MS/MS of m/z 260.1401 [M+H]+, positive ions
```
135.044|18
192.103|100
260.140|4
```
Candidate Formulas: C14H17N3O2 (+2.9 ppm), C13H22ClNO2 (-4.2 ppm), C9H18ClN7 (+6.2 ppm); 12 CHNOPSFCl formulas within 10 ppm
Formula: C14H17N3O2
Fragments: 192.103 C11H14NO2+; 135.044 C8H7O2+
Diagnostic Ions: 135.044 = methylenedioxybenzyl or methoxybenzoyl
Smiles: COc1ccc(C(=O)NCCCn2ccnc2)cc1
Instrument: Bruker timsTOF Pro 2
Collision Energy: 20 eV
Ccs: 163.9
